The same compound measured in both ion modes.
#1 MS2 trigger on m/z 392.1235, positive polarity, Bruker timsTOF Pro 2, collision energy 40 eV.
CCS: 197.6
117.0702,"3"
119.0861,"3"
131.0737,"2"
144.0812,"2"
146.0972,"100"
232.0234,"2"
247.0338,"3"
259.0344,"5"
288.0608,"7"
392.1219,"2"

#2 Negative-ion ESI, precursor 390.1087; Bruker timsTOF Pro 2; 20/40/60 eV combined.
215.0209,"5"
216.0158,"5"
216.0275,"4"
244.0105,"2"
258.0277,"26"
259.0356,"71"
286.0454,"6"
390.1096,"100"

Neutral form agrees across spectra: 391.1162 from 392.1235 as [M+H]+; 391.1160 from 390.1087 as [M-H]-.
Q: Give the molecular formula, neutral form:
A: C22H18FN3OS
Q: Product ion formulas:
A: from the [M+H]+ precursor, 288.0608 C14H11FN3OS+, 259.0344 C13H8FN2OS+
Q: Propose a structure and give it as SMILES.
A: O=c1[nH]c(CN2CCc3ccccc3C2)nc2cc(-c3ccc(F)cc3)sc12
